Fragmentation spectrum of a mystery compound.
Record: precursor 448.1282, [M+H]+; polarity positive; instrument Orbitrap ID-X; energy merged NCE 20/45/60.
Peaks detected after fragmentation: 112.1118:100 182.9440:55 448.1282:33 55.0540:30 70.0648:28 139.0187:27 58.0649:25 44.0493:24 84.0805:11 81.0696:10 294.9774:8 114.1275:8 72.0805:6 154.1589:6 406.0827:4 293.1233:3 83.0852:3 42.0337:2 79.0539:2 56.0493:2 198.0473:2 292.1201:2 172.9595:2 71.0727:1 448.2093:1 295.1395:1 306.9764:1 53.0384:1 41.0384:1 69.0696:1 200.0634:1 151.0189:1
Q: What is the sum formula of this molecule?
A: C23H27BrFNO2
Q: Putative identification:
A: Ro 48-8071
Q: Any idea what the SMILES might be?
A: C=CCN(C)CCCCCCOc1ccc(C(=O)c2ccc(Br)cc2)c(F)c1
